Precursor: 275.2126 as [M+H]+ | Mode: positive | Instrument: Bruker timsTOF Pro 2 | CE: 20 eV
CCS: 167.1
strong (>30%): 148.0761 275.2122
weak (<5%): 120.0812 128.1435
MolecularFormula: C17H26N2O. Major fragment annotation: 148.0761 C9H10NO+, 128.1435 C8H18N+, 120.0812 C8H10N+. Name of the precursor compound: 1-[2-(propan-2-yl)piperidin-1-yl]-4-(pyridin-2-yl)butan-1-one. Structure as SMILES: CC(C)C1CCCCN1C(=O)CCCc1ccccn1.
